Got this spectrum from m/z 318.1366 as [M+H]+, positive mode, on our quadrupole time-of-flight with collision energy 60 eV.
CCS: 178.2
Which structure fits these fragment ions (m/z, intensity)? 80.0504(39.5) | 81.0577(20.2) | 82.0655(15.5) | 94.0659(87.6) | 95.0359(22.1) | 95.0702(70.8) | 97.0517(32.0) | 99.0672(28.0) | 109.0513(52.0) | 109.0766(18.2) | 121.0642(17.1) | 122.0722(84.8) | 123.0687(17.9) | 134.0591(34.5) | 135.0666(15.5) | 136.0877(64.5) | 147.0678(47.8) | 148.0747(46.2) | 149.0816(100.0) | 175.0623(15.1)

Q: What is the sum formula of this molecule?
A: C15H16FN5O2
Q: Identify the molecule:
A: N-(2-fluoro-4-hydroxyphenyl)-4,5,7-trimethyl-4H,7H-[1,2,4]triazolo[1,5-a]pyrimidine-6-carboxamide
Q: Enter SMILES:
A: CC1=C(C(=O)Nc2ccc(O)cc2F)C(C)n2ncnc2N1C
